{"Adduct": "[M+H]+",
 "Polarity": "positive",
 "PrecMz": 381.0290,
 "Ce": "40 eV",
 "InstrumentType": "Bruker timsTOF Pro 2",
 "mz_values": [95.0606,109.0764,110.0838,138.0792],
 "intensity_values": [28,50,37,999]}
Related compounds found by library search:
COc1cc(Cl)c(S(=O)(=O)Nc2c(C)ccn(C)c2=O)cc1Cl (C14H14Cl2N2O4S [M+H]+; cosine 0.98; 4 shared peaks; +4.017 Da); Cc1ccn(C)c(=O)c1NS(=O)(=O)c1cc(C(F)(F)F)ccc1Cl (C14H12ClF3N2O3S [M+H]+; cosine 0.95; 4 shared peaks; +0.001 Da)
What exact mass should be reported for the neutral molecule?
380.0209
What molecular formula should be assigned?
C14H12ClF3N2O3S
Which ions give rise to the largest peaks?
138.0792 C7H10N2O+, 110.0838 C6H10N2+, 109.0764 C6H9N2+
Which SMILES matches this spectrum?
Cc1ccn(C)c(=O)c1NS(=O)(=O)c1cc(Cl)cc(C(F)(F)F)c1
Compound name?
3-chloro-N-(1,4-dimethyl-2-oxo-1,2-dihydropyridin-3-yl)-5-(trifluoromethyl)benzene-1-sulfonamide
